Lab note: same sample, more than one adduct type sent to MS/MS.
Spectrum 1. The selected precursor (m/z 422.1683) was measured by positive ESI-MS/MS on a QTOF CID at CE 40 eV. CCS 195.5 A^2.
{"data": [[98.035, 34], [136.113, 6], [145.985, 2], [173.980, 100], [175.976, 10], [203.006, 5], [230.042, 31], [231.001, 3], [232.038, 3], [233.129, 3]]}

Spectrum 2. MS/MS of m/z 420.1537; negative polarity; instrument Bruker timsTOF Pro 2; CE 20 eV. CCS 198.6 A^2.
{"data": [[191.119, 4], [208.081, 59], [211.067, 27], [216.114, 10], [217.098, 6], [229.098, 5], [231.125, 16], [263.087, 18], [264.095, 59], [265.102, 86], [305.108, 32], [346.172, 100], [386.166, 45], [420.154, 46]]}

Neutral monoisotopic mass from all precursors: 421.1610 from 422.1683 as [M+H]+, 421.1610 from 420.1537 as [M-H]-.
{"formula": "C19H27N5O2S2", "fragments": "from the [M+H]+ precursor, 233.129 C13H17N2O2+, 230.042 C8H12N3OS2+, 203.006 C5H7N4OS2+, 173.980 C4H4N3OS2+, 136.113 C9H14N+", "name": "2-{[5-(tert-butylamino)-1,3,4-thiadiazol-2-yl]sulfanyl}-N-{[(2,4,6-trimethylphenyl)carbamoyl]methyl}acetamide", "smiles": "c1(SCC(=O)NCC(=O)Nc2c(C)cc(C)cc2C)nnc(NC(C)(C)C)s1"}
